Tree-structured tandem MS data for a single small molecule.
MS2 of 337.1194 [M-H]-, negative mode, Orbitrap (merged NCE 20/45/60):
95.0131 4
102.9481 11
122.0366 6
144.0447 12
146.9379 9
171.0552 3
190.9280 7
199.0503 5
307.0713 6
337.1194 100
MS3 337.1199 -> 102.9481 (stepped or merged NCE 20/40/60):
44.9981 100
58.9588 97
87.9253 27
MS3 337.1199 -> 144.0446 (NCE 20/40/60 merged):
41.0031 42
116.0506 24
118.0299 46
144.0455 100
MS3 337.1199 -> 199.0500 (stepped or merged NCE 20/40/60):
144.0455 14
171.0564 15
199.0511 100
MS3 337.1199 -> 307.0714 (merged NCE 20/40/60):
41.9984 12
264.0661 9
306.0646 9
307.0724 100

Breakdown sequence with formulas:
C19H17N2O4- -(C10H11NO3)-> C9H6NO-
C19H17N2O4- -(C8H10O2)-> C11H7N2O2-
C19H17N2O4- -(C2H6)-> C17H11N2O4-
formula: C19H18N2O4
smiles: COc1cc(OC)cc(C(=O)NCc2ccc(-c3ccoc3)nc2)c1
